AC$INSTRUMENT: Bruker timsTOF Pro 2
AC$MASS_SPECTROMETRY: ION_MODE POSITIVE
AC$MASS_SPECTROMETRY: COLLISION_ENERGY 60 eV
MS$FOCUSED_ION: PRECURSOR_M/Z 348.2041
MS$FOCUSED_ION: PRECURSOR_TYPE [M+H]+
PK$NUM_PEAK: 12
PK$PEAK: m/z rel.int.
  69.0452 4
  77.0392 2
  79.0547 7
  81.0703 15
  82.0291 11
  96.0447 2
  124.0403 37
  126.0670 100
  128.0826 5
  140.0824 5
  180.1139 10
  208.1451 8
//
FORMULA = C17H25N5O3
SMILES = Cc1nc(C(=O)NC2CCCCC2Cc2nn(C)c(=O)n2C)c(C)o1
